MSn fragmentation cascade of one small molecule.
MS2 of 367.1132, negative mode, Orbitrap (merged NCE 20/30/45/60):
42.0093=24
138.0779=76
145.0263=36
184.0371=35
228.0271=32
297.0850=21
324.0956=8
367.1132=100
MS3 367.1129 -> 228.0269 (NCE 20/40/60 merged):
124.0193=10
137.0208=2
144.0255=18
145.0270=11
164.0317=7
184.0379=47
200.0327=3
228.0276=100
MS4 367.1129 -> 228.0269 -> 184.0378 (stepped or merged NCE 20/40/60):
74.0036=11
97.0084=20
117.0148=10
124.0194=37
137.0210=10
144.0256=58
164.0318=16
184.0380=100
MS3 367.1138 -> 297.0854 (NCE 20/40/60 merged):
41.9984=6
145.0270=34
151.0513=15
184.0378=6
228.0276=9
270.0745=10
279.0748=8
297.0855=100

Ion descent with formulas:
C15H14F3N6O2- -(CH2N4)-> C14H12F3N2O2-
{"adduct": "[M-H]-", "formula": "C15H15F3N6O2", "smiles": "O=C(NCC(=O)N1CCCC1c1nn[nH]n1)c1ccc(C(F)(F)F)cc1"}
